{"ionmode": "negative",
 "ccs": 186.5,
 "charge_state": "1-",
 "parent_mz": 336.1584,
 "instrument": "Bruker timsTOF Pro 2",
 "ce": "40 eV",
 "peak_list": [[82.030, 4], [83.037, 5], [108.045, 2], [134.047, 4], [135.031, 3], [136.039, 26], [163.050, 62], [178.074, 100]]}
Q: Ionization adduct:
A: [M-H]-
Q: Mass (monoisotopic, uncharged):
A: 337.1651
Q: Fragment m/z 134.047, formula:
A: C5H4N5-
Q: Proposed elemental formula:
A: C17H19N7O
Q: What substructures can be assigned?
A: methoxy; aniline nitrogen; benzene ring; imidazole; pyrimidine
Q: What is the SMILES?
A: CCC(Nc1cc(COC)nc2ncnn12)c1nc2ccccc2[nH]1
